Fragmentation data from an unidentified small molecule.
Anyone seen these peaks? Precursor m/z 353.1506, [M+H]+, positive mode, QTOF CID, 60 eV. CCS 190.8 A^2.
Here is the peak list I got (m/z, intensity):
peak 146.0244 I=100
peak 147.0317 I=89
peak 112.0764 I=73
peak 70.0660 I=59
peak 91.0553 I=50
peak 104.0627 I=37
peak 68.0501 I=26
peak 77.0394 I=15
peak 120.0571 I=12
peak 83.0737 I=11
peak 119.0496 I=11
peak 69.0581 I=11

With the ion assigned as [M+H]+, the free molecule has mass 353.1506 - 1.0073 = 352.1433.
Searched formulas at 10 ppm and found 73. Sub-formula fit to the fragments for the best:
C17H21FN2O5 -0.4 ppm, 100%
C13H20N8O2S +0.9 ppm, 100%
C20H20N2O4 +2.9 ppm, 100%
Rather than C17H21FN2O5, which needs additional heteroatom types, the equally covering C20H20N2O4 is selected (+2.9 ppm, RDBE 12).
Peak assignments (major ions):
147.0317 C8H5NO2+, loss of C12H16NO2
146.0244 C8H4NO2+, loss of C12H17NO2
120.0571 C8H8O+, loss of C12H13N2O3
112.0764 C6H10NO+, loss of C14H11NO3
104.0627 C8H8+, loss of C12H13N2O4
91.0553 C7H7+, loss of C13H14N2O4
77.0394 C6H5+, loss of C14H16N2O4; phenyl
70.0660 C4H8N+, loss of C16H13NO4; pyrrolinium (proline/pyrrolidine immonium)
68.0501 C4H6N+, loss of C16H15NO4
Candidate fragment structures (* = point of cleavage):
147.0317 *Oc1ccc(C#N)cc1OC
146.0244 *Oc1ccc(C#N)cc1OC
112.0764 *CC(=O)N1CCC(*)C1
77.0394 *c1ccccc1
Identified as COc1cc(C#N)ccc1OCC(=O)N1CCC(Oc2ccccc2)C1 (molecular formula C20H20N2O4).
